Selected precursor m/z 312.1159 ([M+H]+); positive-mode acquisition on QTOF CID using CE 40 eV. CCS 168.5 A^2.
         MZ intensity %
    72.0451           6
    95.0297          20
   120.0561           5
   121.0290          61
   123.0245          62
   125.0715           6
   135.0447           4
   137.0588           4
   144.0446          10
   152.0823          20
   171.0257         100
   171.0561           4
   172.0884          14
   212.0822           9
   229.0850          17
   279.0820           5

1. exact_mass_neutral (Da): 311.1081
2. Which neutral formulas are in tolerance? C9H21N5O3S2 (+0.1 ppm), C14H15F2N3O3 (+1.5 ppm), C11H20Cl2FN5 (+2.1 ppm), C15H22NO2PS (-7.3 ppm); 38 CHNOPSFCl formulas within 10 ppm
3. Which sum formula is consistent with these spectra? C14H15F2N3O3
4. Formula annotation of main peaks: 212.0822 C12H10N3O+, 171.0257 C8H5F2O2+, 152.0823 C7H10N3O+, 123.0245 C7H4FO+, 121.0290 C7H5O2+
5. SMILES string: COc1c(NC(=O)c2ccccc2OC(F)F)c(C)nn1C
6. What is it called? 2-(difluoromethoxy)-N-(5-methoxy-1,3-dimethyl-1H-pyrazol-4-yl)benzamide
